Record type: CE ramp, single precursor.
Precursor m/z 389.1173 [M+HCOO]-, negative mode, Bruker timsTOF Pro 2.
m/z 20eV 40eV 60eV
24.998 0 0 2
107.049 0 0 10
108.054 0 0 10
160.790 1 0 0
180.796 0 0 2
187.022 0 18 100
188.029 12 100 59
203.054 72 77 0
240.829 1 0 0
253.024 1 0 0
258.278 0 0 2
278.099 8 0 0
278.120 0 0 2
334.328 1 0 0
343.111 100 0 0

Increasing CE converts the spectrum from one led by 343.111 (C18H19N2O3S-) to one led by 187.022 (C11H7OS-).
1. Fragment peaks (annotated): 343.111 C18H19N2O3S-; 203.054 C12H11OS-; 188.029 C11H8OS-; 187.022 C11H7OS-
2. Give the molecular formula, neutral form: C18H20N2O3S
3. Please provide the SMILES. CNC(=O)C1CN(C(=O)c2cc(-c3ccc(OC)cc3)c(C)s2)C1
